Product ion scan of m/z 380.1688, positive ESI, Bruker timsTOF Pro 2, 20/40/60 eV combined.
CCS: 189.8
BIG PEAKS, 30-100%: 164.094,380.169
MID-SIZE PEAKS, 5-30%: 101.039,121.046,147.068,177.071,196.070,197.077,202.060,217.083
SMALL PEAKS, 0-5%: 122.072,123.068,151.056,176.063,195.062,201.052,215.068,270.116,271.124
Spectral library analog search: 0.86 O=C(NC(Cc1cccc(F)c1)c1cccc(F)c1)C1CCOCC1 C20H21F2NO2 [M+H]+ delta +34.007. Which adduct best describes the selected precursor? [M+H]+. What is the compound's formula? C21H19F2N5. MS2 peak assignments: 217.083 C14H11F2+; 197.077 C14H10F+; 164.094 C7H10N5+. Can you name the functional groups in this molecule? benzene ring; pyrazole; pyrimidine; aryl fluoride. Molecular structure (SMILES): Cc1nc(NC(Cc2cccc(F)c2)c2cccc(F)c2)c2cnn(C)c2n1.
